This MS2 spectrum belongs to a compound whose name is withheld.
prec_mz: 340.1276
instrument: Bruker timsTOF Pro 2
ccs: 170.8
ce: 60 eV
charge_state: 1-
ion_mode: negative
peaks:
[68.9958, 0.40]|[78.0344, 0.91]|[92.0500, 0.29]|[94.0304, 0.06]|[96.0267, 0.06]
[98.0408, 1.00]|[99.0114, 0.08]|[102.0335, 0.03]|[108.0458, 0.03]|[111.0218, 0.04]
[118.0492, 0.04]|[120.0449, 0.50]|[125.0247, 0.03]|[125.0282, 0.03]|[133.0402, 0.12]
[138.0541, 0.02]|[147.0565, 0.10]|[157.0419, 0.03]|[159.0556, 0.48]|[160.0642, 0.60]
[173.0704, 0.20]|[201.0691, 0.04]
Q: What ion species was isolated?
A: [M-H]-
Q: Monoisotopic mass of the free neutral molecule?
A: 341.1351
Q: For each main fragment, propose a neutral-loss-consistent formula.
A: 160.0642 C9H8N2O-; 98.0408 C5H5FN-; 78.0344 C5H4N-
Q: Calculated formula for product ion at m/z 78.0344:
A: C5H4N-
Q: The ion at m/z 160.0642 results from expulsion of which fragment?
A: C7H9F3NO
Q: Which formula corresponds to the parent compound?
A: C16H18F3N3O2
Q: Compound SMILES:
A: C=CCN(CC(F)(F)F)C(=O)CCc1c(C)[nH]c(=O)c(C#N)c1C
